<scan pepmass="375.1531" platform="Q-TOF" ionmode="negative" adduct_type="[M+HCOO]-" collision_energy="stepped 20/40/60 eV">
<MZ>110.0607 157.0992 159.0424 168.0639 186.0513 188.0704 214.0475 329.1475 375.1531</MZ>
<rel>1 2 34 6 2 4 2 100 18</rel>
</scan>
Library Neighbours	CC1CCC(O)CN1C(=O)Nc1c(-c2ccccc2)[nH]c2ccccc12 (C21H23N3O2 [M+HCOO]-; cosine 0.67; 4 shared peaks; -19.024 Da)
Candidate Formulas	C21H24ClF (-0.5 ppm), C16H21F3N2O2 (-1.9 ppm), C12H27ClN2O6 (-2.6 ppm), C9H24ClFN8S (+9.6 ppm); 43 CHNOPSFCl formulas within 10 ppm
Formula	C16H21F3N2O2
Precursor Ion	C17H22F3N2O4-
Fragments	329.1475 C16H20F3N2O2-, 188.0704 C9H9F3N-, 159.0424 C8H6F3-
Smiles	Cc1cc(C(F)(F)F)ccc1CNC(=O)NCC1CCOCC1
Name	3-{[2-methyl-4-(trifluoromethyl)phenyl]methyl}-1-[(oxan-4-yl)methyl]urea
